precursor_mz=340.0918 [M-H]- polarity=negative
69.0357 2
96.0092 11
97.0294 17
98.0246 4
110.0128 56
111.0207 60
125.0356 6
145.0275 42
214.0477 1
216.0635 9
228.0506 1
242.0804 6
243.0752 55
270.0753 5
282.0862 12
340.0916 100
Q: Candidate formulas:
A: C15H14F3N3O3 (+1.0 ppm), C9H20Cl2F3N5O (-1.8 ppm), C13H16FN5O3S (+9.6 ppm); 80 CHNOPSFCl formulas within 10 ppm
Q: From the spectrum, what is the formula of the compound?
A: C15H14F3N3O3
Q: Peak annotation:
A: 282.0862 C13H11F3N3O-, 145.0275 C7H4F3-, 125.0356 C5H5N2O2-, 96.0092 C4H2NO2-
Q: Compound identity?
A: 2-(3,6-dioxo-1,2,3,6-tetrahydropyridazin-1-yl)-N-{1-[4-(trifluoromethyl)phenyl]ethyl}acetamide
Q: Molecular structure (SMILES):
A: c1cc(C(F)(F)F)ccc1C(C)NC(=O)Cn1[nH]c(=O)ccc1=O
Q: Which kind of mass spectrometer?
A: Bruker timsTOF Pro 2
Q: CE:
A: stepped 20/40/60 eV
Q: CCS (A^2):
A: 177.6
